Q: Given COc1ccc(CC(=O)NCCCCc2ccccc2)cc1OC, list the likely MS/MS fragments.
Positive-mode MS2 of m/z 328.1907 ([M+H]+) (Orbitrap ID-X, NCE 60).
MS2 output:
strong (>30%): 91.0539 [C7H7+] 151.0752 [C9H11O2+]
medium (5-30%): 107.0489 [C7H7O+]
weak (<5%): 108.0567 [C7H8O+] 135.0440 [C8H7O2+] 136.0519 [C8H8O2+]
